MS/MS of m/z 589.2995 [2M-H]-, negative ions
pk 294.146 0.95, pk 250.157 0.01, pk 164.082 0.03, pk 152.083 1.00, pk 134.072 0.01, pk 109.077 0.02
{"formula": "C14H21N3O4", "fragments": "294.146 C14H20N3O4-; 152.083 C7H10N3O-", "smiles": "CC(C)c1cc(C(=O)NCC2(C(=O)O)CCOCC2)n[nH]1", "instrument": "Bruker timsTOF Pro 2", "collision_energy": "60 eV", "ccs": "231.5"}
